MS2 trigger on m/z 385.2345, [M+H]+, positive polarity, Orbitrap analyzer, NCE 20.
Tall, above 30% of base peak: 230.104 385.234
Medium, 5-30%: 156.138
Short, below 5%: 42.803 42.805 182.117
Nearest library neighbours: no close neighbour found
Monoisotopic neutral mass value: 384.2274
Formulas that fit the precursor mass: C20H28N6O2 (-0.4 ppm), C11H30FN10O2P (-0.7 ppm), C20H36N2OS2 (+0.8 ppm), C17H37O7P (-1.2 ppm), C28H29F (+4.9 ppm); 27 CHNOPSFCl formulas within 5 ppm
Formula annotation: C20H28N6O2
Formula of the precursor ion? C20H29N6O2+
2D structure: c1(-n2cnc(N(C)C)n2)cccc(NC(=O)N2CCC(C3CCOCC3)C2)c1
